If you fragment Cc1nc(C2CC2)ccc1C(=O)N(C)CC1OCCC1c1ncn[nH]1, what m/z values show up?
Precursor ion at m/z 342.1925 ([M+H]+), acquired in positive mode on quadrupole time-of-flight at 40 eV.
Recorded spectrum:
- big peaks (over 30%): 117.058 132.081 160.076
- mid-size peaks (5 to 30%): 105.070 131.073
- small peaks (up to 5%): 115.055 130.066 152.083
